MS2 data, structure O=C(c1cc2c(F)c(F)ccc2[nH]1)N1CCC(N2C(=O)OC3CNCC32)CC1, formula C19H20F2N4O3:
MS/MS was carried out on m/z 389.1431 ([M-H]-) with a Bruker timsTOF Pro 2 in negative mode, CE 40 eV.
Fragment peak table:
127.052 100 C5H7N2O2-
151.024 5 C8H3F2N-
152.032 24 C8H4F2N-
195.038 7 C9H5F2N2O-
261.086 86 C14H11F2N2O-
345.154 28 C18H19F2N4O-
389.144 89 C19H19F2N4O3-
CCS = 193.6
